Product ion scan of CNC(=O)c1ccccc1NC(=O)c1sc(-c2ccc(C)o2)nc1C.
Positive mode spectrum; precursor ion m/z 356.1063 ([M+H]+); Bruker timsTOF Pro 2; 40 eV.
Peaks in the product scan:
Mass;rel. int.
325.065;100
206.028;49
146.025;30
283.055;29
178.033;17
297.070;10
137.006;8
250.075;5
282.047;5
216.012;3
164.017;3
186.056;3
180.049;3
245.039;2
CCS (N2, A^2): 186.9
